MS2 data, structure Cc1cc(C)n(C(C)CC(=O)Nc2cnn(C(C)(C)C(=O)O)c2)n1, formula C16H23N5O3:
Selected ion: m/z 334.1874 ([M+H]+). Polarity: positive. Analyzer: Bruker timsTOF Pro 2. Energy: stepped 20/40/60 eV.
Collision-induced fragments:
69.0342,3.5[C4H5O+]  82.0404,4.5[C3H4N3+]  84.0558,4.2[C3H6N3+]  97.0767,64.2[C5H9N2+]  110.0355,3.0[C4H4N3O+]  123.0926,15.5[C7H11N2+]  124.0895,6.1  134.0718,5.7[C7H8N3+]  152.0827,34.5[C7H10N3O+]  165.1032,91.2[C9H13N2O+]  168.0777,4.6[C7H10N3O2+]  192.1140,75.8[C10H14N3O+]  220.1083,4.9[C11H14N3O2+]  238.1190,100.0[C11H16N3O3+]  334.1875,76.8[C16H24N5O3+]
CCS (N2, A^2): 183.8
